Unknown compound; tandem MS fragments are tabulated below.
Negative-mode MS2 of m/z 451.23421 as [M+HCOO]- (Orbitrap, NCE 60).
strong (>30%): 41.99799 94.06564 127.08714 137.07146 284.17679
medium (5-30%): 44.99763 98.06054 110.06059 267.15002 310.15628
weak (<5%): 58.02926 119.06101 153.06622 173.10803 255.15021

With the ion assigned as [M+HCOO]-, the free molecule has mass 451.23421 - 44.9982 = 406.2360.
Of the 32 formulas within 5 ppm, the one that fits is C24H30N4O2 (-2.1 ppm, RDBE 12).
Proposed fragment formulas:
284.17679 C17H22N3O-, loss of C8H9NO3
137.07146 C7H9N2O-, loss of C18H22N2O3
127.08714 C6H11N2O-, loss of C19H20N2O3
110.06059 C6H8NO-, loss of C19H23N3O3
98.06054 C5H8NO-, loss of C20H23N3O3
94.06564 C6H8N-, loss of C19H23N3O4
41.99799 CNO-, loss of C24H31N3O3; cyanate
Spectrum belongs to 1-(3,5-DIMETHYL-1H-PYRROLE-2-CARBONYL)-N-[2-(5-METHYL-1H-INDOL-3-YL)ETHYL]PIPERIDINE-3-CARBOXAMIDE (C24H30N4O2); structure given as Cc1ccc2[nH]cc(CCNC(=O)C3CCCN(C(=O)c4[nH]c(C)cc4C)C3)c2c1.
Stereo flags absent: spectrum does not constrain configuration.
